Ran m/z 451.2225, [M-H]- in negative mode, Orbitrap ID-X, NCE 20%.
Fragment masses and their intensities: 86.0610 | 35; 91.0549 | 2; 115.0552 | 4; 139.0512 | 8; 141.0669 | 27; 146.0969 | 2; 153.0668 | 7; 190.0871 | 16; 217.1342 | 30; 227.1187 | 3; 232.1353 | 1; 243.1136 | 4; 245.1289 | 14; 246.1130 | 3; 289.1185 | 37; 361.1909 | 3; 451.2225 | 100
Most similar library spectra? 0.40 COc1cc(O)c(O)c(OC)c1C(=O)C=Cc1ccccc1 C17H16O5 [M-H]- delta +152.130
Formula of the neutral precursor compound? C26H32N2O5
Chemical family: Peptoid-peptide hybrids
Structural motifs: carboxylic acid; ester; amide; secondary amine; benzene ring
Q: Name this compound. Delapril
Structure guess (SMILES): C1c2ccccc2CC1N(CC(=O)O)C(=O)C(C)NC(CCc1ccccc1)C(=O)OCC
